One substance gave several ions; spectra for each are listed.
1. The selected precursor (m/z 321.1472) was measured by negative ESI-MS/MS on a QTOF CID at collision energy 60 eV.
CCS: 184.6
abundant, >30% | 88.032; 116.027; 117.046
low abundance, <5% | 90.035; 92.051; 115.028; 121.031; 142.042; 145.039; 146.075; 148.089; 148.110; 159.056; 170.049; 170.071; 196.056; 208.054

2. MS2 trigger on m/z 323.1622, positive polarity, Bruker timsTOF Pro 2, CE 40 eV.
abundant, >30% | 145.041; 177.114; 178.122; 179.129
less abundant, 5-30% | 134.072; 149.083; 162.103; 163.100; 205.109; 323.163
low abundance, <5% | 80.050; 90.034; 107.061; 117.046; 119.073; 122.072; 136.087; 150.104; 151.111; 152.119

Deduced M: 322.1545 from 321.1472 as [M-H]-; 322.1549 from 323.1622 as [M+H]+.
1. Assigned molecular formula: C17H18N6O
2. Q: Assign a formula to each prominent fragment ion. from the [M+H]+ precursor, 179.129 C9H15N4+, 177.114 C9H13N4+, 163.100 C8H11N4+, 149.083 C7H9N4+, 145.041 C8H5N2O+
3. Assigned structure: CCNc1cc2c(nn1)CCN(C(=O)c1n[nH]c3ccccc13)C2
